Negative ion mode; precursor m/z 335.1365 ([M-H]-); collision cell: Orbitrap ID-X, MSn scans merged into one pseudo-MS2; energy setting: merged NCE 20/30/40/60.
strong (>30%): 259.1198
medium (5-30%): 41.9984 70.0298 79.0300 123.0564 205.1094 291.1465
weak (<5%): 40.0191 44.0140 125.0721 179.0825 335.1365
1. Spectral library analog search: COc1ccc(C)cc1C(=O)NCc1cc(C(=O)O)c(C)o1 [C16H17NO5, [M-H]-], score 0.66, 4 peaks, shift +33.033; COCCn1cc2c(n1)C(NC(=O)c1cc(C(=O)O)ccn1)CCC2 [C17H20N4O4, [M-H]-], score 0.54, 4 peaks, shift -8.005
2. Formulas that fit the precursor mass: C21H18F2N2 (-0.1 ppm), C15H20N4O5 (+1.2 ppm), C8H17F5N8O (-2.3 ppm), C10H21ClF4N6 (-4.3 ppm), C13H25FN4OS2 (-4.8 ppm); 25 CHNOPSFCl formulas within 5 ppm
3. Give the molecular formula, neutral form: C15H20N4O5
4. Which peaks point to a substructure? 41.9984 = cyanate
5. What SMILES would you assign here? O=C(CCOC)N1CCC(NC(=O)c2cnc(C(=O)O)cn2)CC1
